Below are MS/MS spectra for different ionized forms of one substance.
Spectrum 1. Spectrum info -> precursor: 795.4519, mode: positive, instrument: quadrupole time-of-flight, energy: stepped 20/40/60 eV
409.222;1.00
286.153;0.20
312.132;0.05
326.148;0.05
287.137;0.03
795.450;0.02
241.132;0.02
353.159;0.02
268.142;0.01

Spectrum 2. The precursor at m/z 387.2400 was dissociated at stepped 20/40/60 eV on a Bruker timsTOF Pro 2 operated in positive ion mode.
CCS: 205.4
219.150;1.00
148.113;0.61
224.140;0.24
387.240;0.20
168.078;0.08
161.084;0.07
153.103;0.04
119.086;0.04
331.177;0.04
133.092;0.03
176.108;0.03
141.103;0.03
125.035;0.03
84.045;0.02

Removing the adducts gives 386.2313 from 795.4519 as [2M+Na]+; 386.2327 from 387.2400 as [M+H]+.
Formula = C21H30N4O3
Fragments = from the [M+H]+ precursor, 224.140 C11H18N3O2+, 219.150 C13H19N2O+, 168.078 C7H10N3O2+, 153.103 C8H13N2O+, 148.113 C10H14N+
Smiles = C(C(=O)Nc1c(C)cc(C)cc1C)N(C)CC(=O)Nc1cc(C(C)(C)C)no1
Name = N-(3-tert-butyl-1,2-oxazol-5-yl)-2-[methyl({[(2,4,6-trimethylphenyl)carbamoyl]methyl})amino]acetamide
